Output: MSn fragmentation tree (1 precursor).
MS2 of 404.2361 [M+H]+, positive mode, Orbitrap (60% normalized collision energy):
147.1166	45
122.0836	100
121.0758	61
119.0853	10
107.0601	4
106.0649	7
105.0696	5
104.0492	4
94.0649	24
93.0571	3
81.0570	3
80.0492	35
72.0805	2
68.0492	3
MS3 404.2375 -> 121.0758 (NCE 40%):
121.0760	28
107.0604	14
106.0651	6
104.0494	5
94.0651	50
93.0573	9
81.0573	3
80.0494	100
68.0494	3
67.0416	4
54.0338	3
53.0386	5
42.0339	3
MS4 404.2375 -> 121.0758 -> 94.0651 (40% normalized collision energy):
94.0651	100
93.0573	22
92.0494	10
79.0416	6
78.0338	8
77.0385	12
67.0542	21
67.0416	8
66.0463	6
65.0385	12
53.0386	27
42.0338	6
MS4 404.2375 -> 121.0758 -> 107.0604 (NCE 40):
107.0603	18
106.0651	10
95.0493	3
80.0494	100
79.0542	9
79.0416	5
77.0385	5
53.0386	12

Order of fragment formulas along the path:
C22H34N3O2S+ -(C15H25NO2S)-> C7H9N2+ -(CHN)-> C6H8N+
C22H34N3O2S+ -(C15H25NO2S)-> C7H9N2+ -(CH2)-> C6H7N2+
What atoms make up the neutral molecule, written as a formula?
C22H33N3O2S
Resolved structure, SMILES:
n1(C)cccc1C(CNS(=O)(=O)c1c(C)c(C)c(C)c(C)c1C)N1CCCC1
